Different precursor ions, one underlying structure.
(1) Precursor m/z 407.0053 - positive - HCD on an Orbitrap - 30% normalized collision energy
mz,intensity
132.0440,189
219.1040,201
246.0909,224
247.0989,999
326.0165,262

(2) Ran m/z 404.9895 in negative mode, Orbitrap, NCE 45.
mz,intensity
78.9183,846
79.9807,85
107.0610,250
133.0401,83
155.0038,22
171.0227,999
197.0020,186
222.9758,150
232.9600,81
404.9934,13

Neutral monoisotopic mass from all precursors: 405.9980 from 407.0053 as [M+H]+; 405.9968 from 404.9895 as [M-H]-.
- Molecular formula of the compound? C17H15BrN2O3S
- Assign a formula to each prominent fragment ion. from the [M+H]+ precursor, 326.0165 C17H13BrNO+, 247.0989 C17H13NO+, 246.0909 C17H12NO+, 219.1040 C16H13N+, 132.0440 C8H6NO+
- Write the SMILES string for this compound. NS(=O)(=O)c1cccc(NC(=O)C2C3Cc4c(Br)cccc4C32)c1
